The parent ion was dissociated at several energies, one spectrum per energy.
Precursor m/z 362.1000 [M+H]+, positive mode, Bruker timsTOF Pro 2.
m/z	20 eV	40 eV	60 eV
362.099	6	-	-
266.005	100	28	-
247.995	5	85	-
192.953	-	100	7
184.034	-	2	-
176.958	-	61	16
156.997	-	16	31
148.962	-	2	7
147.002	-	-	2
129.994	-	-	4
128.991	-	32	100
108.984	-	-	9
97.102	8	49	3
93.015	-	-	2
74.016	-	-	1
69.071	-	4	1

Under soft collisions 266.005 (C9H10ClFNO3S+) leads; under hard collisions 128.991 (C6H3ClF+) leads.
FRAGMENTS	266.005 C9H10ClFNO3S+, 247.995 C9H8ClFNO2S+, 192.953 C6H3ClFO2S+, 176.958 C6H3ClFOS+, 156.997 C6H5O3S+, 128.991 C6H3ClF+, 97.102 C7H13+
FORMULA	C16H21ClFNO3S
SMILES	CC1CCCCC1N(C)C(=O)CS(=O)(=O)c1ccc(F)c(Cl)c1
NAME	2-(3-chloro-4-fluorobenzenesulfonyl)-N-methyl-N-(2-methylcyclohexyl)acetamide
